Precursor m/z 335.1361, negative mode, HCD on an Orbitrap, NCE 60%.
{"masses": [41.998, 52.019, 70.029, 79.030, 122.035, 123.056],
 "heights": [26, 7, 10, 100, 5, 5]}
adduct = [M-H]-
candidate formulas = C15H20N4O5 (0.0 ppm), C10H21ClN8O3 (+2.6 ppm), C17H30Cl2S (-3.4 ppm), C10H20F4N4O4 (+3.9 ppm); 25 CHNOPSFCl formulas within 5 ppm
formula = C15H20N4O5
fragments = 123.056 C6H7N2O-; 122.035 C5H4N3O-; 79.030 C4H3N2-; 70.029 C3H4NO-; 52.019 C3H2N-; 41.998 CNO-
smiles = COCCC(=O)N1CCC(NC(=O)c2cnc(C(=O)O)cn2)CC1
